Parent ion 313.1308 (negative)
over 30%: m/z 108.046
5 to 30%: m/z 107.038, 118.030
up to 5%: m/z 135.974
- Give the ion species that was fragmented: [M-H]-
- Molecular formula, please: C16H18N4O3
- Which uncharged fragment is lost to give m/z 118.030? C9H13N3O2
- Substructures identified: amide, lactam, phenol, benzene ring, pyrazole
- SMILES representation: Cn1cc(N2CC(C(=O)Nc3ccccc3O)CCC2=O)cn1
- What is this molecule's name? N-(2-hydroxyphenyl)-1-(1-methyl-1H-pyrazol-4-yl)-6-oxopiperidine-3-carboxamide
- Which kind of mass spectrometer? Bruker timsTOF Pro 2
- Collision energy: 60 eV
- Collision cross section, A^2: 185.2
